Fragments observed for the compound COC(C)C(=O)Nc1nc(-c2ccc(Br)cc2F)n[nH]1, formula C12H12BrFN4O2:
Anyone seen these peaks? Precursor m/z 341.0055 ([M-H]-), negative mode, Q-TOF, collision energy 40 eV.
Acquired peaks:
#1 ion 254.9691: 100
#2 ion 78.9188: 20
#3 ion 246.0562: 8
#4 ion 176.0504: 4
#5 ion 341.0053: 3
#6 ion 280.9471: 3
#7 ion 234.9625: 2
